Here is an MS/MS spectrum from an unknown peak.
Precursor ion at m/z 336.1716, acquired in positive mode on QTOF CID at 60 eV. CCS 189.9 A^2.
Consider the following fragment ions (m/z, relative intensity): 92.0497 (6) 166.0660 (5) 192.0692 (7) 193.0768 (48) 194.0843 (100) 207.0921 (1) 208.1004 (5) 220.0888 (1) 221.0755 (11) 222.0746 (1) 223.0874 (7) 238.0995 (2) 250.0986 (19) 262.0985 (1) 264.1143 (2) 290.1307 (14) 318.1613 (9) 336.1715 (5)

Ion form [M+H]+; neutral M computed as 336.1716 - 1.0073 = 335.1643.
Mass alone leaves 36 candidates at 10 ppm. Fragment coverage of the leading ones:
C20H21N3O2 +2.8 ppm, 95%
C12H25N5O4S +4.8 ppm, 93%
C13H18FN9O +7.4 ppm, 74%
Result: C20H21N3O2 (+2.8 ppm, RDBE 12). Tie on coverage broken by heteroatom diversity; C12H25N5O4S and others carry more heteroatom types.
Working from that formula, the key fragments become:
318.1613 C20H20N3O+, loss of water (H2O)
290.1307 C18H16N3O+, loss of C2H6O
250.0986 C15H12N3O+, loss of C5H10O
223.0874 C14H11N2O+, loss of C6H11NO
194.0843 C13H10N2+, loss of C7H12NO2
193.0768 C13H9N2+, loss of C7H13NO2
192.0692 C13H8N2+, loss of C7H14NO2
166.0660 C12H8N+, loss of C8H14N2O2
92.0497 C6H6N+, loss of C14H16N2O2
Compound: CC1(O)CCCN(C(=O)c2ccc(-n3cnc4ccccc43)cc2)C1; Formula: C20H21N3O2
